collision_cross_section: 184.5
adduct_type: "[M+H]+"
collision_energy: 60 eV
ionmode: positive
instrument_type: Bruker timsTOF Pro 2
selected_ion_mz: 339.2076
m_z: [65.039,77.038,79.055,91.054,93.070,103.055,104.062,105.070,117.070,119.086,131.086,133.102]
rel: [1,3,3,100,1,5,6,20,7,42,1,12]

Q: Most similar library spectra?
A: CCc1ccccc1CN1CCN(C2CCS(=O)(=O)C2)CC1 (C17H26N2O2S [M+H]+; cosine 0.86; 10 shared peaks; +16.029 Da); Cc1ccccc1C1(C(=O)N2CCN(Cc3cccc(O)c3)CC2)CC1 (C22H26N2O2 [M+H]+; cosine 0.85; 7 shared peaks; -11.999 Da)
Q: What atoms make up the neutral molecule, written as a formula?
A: C21H26N2O2
Q: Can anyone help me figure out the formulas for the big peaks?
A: 133.102 C10H13+, 119.086 C9H11+, 117.070 C9H9+, 105.070 C8H9+, 104.062 C8H8+, 103.055 C8H7+, 91.054 C7H7+
Q: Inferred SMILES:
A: CCc1ccc(CCC(=O)NC(C)C(=O)NCc2ccccc2)cc1
